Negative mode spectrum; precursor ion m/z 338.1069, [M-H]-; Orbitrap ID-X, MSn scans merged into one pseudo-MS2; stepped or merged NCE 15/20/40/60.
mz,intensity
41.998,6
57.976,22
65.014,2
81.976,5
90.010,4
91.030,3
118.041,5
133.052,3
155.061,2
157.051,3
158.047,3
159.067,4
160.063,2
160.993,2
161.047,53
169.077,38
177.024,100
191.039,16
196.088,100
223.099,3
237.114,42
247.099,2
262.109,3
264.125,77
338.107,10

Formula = C17H17N5OS
Smiles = Cc1ccc(C)c(NC(=O)CSc2ncnc3nc(C)ncc23)c1
